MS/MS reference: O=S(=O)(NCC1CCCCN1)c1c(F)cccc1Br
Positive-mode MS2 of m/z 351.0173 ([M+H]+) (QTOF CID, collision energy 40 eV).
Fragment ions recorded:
High	98.0972 [C6H12N+] 236.9022 [C6H3BrFO2S+]
Mid	81.0708 [C6H9+] 84.0822 [C5H10N+] 172.9407 [C6H3BrF+] 188.9349 351.0187 [C12H17BrFN2O2S+]
Low	79.0551 82.0655 [C5H8N+] 96.0816 [C6H10N+] 200.9456 265.9276 [C7H6BrFNO2S+]
Ion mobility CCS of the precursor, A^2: 166.4
